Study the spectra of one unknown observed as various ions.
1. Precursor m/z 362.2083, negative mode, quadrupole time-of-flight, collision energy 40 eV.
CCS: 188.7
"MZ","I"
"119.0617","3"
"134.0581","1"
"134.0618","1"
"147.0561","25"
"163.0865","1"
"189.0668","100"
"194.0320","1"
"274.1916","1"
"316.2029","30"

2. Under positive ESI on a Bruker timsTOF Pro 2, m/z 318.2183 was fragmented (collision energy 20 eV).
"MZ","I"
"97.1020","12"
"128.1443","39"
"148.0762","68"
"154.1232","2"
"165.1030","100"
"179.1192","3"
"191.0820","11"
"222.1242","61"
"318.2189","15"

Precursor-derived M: 317.2101 from 362.2083 as [M+HCOO]-; 317.2110 from 318.2183 as [M+H]+.
Question: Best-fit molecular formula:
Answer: C18H27N3O2
Question: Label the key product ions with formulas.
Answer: from the [M+HCOO]- precursor, 316.2029 C18H26N3O2-; 189.0668 C10H9N2O2-; 147.0561 C8H7N2O-; 119.0617 C7H7N2-
Question: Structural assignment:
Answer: CC(=O)Nc1cccc(CNC(=O)N(C)C2CCCCCC2)c1
